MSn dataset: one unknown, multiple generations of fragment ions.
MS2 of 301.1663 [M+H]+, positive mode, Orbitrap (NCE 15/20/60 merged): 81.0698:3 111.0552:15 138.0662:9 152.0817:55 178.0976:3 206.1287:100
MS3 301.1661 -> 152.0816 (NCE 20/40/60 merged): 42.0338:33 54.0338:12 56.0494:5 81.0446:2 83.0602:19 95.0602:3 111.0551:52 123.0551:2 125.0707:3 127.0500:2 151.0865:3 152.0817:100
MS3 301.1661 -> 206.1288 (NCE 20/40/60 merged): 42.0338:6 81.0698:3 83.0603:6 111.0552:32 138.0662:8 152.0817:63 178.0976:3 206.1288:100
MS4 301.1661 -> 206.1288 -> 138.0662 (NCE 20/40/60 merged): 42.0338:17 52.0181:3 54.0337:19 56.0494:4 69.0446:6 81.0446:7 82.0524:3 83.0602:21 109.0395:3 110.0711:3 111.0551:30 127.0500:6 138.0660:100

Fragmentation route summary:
C16H21N4O2+ -(C9H11NO)-> C7H10N3O+
C16H21N4O2+ -(C5H5NO)-> C11H16N3O+ -(C5H8)-> C6H8N3O+
formula	C16H20N4O2
smiles	Cn1ccnc(N2CCCC(COc3ccncc3)C2)c1=O
